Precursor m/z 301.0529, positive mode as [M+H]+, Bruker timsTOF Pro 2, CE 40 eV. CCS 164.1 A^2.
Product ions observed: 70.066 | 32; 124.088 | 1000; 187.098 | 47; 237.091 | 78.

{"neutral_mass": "300.0448", "formula": "C11H13ClN4O2S", "precursor_ion": "C11H14ClN4O2S+", "fragments": "124.088 C6H10N3+", "groups": "sulfone; pyridine; aryl chloride", "smiles": "CCc1nnc(CS(=O)(=O)c2ncccc2Cl)n1C"}
